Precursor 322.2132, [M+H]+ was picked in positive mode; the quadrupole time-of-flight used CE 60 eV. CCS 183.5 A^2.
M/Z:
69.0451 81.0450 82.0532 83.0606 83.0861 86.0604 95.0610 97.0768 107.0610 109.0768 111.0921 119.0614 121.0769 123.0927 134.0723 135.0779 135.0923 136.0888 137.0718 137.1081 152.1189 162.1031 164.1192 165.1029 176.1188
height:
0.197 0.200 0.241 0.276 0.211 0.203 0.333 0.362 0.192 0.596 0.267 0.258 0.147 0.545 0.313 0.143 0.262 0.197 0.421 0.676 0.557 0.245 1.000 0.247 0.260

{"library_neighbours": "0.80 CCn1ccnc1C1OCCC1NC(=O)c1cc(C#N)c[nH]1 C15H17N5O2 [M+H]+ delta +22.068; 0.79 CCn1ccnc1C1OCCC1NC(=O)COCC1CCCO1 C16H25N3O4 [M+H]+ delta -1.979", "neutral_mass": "321.2052", "candidate_formulas": "C17H27N3O3 (+2.1 ppm), C15H29F2N3S (+2.8 ppm), C10H24FN9O2 (+6.9 ppm); 15 CHNOPSFCl formulas within 10 ppm", "formula": "C17H27N3O3", "precursor_ion": "C17H28N3O3+", "fragments": "164.1192 C9H14N3+; 152.1189 C8H14N3+; 137.1081 C8H13N2+; 123.0927 C7H11N2+; 109.0768 C6H9N2+", "name": "2-(cyclohexyloxy)-N-[(2S,3S)-2-(1-ethyl-1H-imidazol-2-yl)oxolan-3-yl]acetamide", "smiles": "CCn1ccnc1C1OCCC1NC(=O)COC1CCCCC1"}
